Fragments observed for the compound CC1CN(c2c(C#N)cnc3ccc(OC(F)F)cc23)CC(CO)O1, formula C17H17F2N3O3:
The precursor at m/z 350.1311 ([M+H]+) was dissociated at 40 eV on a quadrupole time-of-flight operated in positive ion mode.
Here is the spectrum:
181.0701=14
185.0718=11
195.0800=11
208.0874=10 "C13H10N3+"
209.0956=26
212.0828=14
221.0529=13 "C11H7F2N2O+"
226.0986=32
235.0680=50 "C12H9F2N2O+"
236.0667=16
248.0641=88 "C12H8F2N3O+"
249.0844=29 "C13H11F2N2O+"
261.0719=21
262.0793=67 "C13H10F2N3O+"
274.0788=17 "C14H10F2N3O+"
276.0946=100 "C14H12F2N3O+"
350.1312=98 "C17H18F2N3O3+"
Collision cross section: 176.0
